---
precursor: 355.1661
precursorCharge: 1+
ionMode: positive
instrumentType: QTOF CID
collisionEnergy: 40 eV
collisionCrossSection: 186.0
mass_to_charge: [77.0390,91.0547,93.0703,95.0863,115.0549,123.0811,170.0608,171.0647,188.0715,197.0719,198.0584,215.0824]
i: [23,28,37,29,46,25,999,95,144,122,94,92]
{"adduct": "[M+H]+", "neutral_mass": "354.1580", "precursor_ion": "C20H23N2O4+", "diagnostic_ions": "77.0390 = phenyl", "formula": "C20H22N2O4", "rdbe": "11", "groups": "amide, alcohol, benzene ring, pyridine", "smiles": "O=C(NC1CC(O)C12CCOCC2)c1cc(Oc2ccccc2)ccn1", "name": "N-[(1R,3R)-3-hydroxy-7-oxaspiro[3.5]nonan-1-yl]-4-phenoxypyridine-2-carboxamide"}
